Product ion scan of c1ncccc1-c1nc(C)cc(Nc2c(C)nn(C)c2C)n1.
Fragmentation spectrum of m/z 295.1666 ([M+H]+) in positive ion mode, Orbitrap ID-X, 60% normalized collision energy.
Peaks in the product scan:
42.0339;12, 56.0495;72, 68.0495;16, 82.0651;9
105.0447;72, 109.0760;100, 119.0604;9, 123.0917;11
133.0761;13, 134.0714;9, 146.0713;10, 148.0869;11
170.0714;24, 174.1027;23, 187.0979;12, 199.0979;13
